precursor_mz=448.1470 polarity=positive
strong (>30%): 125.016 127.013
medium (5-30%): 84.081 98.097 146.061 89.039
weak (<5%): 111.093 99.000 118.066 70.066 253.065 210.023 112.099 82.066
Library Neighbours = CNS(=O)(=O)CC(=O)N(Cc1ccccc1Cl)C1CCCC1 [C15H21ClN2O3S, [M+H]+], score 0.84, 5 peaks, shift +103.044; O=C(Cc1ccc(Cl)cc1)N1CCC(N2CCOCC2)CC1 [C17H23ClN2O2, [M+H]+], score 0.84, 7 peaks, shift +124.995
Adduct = [M+H]+
Formula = C22H26ClN3O3S
Fragments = 146.061 C9H8NO+; 98.097 C6H12N+; 84.081 C5H10N+
Diagnostic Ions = 70.066 = pyrrolinium (proline/pyrrolidine immonium)
Rdbe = 11
Smiles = c1cc(CN(CCN2CCCC2)S(=O)(=O)c2ccc3c(c2)C(=O)NCC3)ccc1Cl
Instrument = Bruker timsTOF Pro 2
Collision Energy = 60 eV
Ccs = 204.7
